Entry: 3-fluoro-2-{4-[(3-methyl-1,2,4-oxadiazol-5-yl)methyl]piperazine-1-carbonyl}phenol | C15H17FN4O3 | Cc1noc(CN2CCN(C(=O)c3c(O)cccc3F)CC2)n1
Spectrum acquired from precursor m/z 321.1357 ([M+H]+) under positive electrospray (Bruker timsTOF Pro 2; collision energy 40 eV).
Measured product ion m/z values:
mz	RA
70.065	0.10
84.068	0.04
99.092	1.00
139.019	0.32
182.062	0.03
237.104	0.09
